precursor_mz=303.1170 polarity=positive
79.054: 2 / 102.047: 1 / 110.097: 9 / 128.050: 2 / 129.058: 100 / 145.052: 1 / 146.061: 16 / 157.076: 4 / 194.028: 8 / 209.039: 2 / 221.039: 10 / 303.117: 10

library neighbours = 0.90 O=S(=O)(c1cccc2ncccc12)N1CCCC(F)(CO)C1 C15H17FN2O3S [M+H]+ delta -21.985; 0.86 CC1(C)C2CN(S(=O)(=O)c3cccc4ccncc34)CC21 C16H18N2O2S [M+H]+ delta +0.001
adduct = [M+H]+
neutral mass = 302.1089
formula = C16H18N2O2S
smiles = O=S(=O)(c1ccc2ncccc2c1)N1CC2(CCCC2)C1
instrument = Bruker timsTOF Pro 2
collision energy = 40 eV
ccs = 177.5
